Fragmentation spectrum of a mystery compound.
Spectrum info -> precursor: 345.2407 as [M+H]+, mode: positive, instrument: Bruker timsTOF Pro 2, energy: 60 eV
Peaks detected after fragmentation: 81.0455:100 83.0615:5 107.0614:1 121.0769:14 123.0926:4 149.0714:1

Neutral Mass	344.2325
Precursor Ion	C18H29N6O+
Fragments	121.0769 C7H9N2+; 83.0615 C4H7N2+; 81.0455 C4H5N2+
Formula	C18H28N6O
Smiles	CCN1C(=O)CC(CNCc2ccnn2C(C)C)C1c1nccn1C
